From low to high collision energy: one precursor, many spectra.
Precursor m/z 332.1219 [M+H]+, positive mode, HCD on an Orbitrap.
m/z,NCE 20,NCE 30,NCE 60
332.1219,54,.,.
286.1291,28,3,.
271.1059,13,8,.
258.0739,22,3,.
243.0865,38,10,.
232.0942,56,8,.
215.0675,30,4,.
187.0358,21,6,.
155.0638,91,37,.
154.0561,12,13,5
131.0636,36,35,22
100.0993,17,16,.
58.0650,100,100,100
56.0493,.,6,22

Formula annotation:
C12H21N5O2S2
Is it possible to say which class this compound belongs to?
Thiazoles
Compound:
Axid Ar
Structure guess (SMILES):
c1(CN(C)C)nc(CSCCNC(=C[N+](=O)[O-])NC)cs1
